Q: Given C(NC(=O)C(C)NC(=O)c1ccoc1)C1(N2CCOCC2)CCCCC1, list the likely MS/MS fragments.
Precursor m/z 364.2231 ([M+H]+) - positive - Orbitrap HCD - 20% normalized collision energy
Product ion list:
abundant (over 30%): 112.1117 88.0753 364.2226 277.1548 166.0495 95.0851
less abundant (5 to 30%): 138.0548
